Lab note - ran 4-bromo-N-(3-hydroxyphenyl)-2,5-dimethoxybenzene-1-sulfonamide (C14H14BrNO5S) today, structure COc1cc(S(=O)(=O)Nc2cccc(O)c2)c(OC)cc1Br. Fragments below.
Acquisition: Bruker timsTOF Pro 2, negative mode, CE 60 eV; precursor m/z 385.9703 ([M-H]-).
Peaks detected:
mz	78.9197	107.0386	107.0422	108.0464	144.0237	156.0449	168.0483	184.0381	212.0374
Int.	1.000	0.092	0.022	0.418	0.022	0.034	0.023	0.057	0.035
annotation	Br-	C6H5NO-	-	C6H6NO-	-	-	-	-	-
